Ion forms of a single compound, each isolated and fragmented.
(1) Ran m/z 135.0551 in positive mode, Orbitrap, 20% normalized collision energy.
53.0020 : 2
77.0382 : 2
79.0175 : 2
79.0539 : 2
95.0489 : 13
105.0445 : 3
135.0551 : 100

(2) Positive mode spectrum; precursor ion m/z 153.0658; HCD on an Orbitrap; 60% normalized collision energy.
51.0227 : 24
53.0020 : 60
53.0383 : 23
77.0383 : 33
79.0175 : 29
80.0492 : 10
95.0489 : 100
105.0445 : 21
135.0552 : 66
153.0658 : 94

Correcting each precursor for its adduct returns 152.0584 from 135.0551 as [M+H-H2O]+, 152.0585 from 153.0658 as [M+H]+.
Assigned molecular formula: C7H8N2O2. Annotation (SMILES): O=C(O)c1cc2n(n1)CCC2.
